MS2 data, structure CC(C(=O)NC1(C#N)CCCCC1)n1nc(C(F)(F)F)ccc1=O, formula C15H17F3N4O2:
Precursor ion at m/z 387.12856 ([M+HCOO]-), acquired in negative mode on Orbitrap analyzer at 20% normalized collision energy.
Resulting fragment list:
149.00925|0.02  191.04285|0.72  314.11124|0.32(C14H15F3N3O2-)  341.12204|1.00(C15H16F3N4O2-)
